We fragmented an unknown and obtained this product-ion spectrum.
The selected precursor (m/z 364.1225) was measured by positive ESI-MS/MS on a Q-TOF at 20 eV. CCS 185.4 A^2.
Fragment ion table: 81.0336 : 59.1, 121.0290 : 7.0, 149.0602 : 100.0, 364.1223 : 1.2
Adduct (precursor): [M+H]+. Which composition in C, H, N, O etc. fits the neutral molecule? C18H21NO5S. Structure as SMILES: CCOc1ccc(C(=O)N(Cc2ccco2)C2CCS(=O)(=O)C2)cc1. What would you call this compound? N-(1,1-dioxo-1lambda6-thiolan-3-yl)-4-ethoxy-N-[(furan-2-yl)methyl]benzamide.
